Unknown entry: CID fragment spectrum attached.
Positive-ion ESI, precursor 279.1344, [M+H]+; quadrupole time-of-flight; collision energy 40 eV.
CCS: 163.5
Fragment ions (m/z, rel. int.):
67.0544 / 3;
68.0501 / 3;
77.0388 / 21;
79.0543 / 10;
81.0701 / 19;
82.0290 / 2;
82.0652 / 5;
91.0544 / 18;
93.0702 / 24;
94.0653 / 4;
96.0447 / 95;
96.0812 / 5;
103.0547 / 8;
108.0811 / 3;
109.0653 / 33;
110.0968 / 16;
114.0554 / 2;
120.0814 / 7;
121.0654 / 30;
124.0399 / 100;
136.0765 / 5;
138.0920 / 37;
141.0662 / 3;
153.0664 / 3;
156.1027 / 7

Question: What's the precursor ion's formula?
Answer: C14H19N2O4+
Question: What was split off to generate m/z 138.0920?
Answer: C6H7NO3
Question: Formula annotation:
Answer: C14H18N2O4
Question: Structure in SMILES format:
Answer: Cc1cc(CC(=O)N2CCC3(CC2)CC3C(=O)O)no1
